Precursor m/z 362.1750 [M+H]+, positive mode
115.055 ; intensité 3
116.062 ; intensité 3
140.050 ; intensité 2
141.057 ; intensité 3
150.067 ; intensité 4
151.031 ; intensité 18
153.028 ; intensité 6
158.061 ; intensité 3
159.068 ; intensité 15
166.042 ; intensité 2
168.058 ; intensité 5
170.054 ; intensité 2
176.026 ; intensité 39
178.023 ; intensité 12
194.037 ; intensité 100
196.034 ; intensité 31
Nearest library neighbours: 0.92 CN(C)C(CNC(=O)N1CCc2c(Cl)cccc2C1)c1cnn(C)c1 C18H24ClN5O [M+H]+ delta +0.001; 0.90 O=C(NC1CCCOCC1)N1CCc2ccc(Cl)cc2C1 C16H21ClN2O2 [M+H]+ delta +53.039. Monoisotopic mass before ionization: 361.1669. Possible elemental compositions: C18H24ClN5O (+2.2 ppm), C18H23F4NO2 (+3.4 ppm), C17H28ClNO5 (+5.9 ppm), C12H23N7O6 (-9.0 ppm); 62 CHNOPSFCl formulas within 10 ppm. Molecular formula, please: C18H24ClN5O. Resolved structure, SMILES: CN(C)C(CNC(=O)N1CCc2ccc(Cl)cc2C1)c1cnn(C)c1. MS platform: Bruker timsTOF Pro 2. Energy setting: 40 eV. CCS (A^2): 193.6.
